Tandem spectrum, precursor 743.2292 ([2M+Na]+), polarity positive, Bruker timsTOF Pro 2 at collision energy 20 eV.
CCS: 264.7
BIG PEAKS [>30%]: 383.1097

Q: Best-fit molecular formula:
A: C18H15F3N4O
